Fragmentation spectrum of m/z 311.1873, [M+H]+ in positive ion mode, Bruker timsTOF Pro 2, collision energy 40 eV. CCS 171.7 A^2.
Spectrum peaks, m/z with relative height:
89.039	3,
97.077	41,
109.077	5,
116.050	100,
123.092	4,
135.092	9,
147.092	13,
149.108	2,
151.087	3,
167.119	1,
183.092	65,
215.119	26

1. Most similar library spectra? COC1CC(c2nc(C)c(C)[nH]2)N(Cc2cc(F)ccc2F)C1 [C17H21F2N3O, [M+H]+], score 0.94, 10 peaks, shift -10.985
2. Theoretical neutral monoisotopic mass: 310.1794
3. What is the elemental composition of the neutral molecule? C18H22N4O
4. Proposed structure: COC1CC(c2nc(C)c(C)[nH]2)N(Cc2ccc(C#N)cc2)C1
